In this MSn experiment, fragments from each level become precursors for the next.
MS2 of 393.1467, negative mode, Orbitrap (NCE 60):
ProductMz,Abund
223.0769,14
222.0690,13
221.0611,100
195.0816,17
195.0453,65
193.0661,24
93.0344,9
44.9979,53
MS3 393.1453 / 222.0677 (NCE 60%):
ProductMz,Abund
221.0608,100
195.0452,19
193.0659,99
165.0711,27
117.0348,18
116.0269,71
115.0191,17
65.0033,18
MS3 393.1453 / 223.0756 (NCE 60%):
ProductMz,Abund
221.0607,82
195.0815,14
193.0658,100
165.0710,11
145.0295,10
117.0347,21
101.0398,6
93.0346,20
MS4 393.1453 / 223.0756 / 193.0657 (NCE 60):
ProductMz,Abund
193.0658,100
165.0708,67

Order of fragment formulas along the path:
C22H21N2O5-, minus C7H11N2O3 gives C15H10O2-
C22H21N2O5-, minus C7H10N2O3 gives C15H11O2-, minus CH2O gives C14H9O-
Question: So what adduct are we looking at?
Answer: [M-H]-
Question: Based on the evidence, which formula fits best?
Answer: C22H22N2O5
Question: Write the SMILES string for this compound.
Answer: CN(C)CCN1C(=O)C(=O)C(=C(O)c2ccccc2)C1c1ccc2c(c1)OCO2
